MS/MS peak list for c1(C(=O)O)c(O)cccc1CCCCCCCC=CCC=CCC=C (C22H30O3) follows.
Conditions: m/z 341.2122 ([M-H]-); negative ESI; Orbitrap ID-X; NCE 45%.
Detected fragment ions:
strong (>30%): 106.0420 [C7H6O-] 119.0499 [C8H7O-] 297.2208 [C21H29O-]
medium (5-30%): 92.0264 [C6H4O-] 107.0499 [C7H7O-] 121.0292 [C7H5O2-] 133.0655 [C9H9O-] 161.0968 [C11H13O-] 175.1123 [C12H15O-] 189.1278 [C13H17O-] 203.1432 [C14H19O-] 217.1587 [C15H21O-] 281.1897 [C20H25O-] 295.2053 [C21H27O-]
weak (<5%): 120.0577 [C8H8O-] 147.0812 [C10H11O-] 215.1433 [C15H19O-] 229.1587 [C16H21O-] 253.1586 [C18H21O-] 267.1737 [C19H23O-]
